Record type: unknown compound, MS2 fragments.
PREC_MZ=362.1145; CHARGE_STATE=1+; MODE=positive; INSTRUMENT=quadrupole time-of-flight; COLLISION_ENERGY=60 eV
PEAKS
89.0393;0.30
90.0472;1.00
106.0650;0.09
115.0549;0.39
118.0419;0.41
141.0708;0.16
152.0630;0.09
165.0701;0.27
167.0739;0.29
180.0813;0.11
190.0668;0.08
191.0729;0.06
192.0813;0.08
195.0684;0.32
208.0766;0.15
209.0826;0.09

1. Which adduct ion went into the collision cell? [M+H]+
2. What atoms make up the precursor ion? C20H16N3O4+
3. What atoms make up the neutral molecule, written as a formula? C20H15N3O4
4. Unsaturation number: 15
5. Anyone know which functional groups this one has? amide, benzene ring, furan
6. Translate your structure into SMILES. O=C(Nc1ccccc1)c1cccc(Cn2nc(-c3ccco3)oc2=O)c1
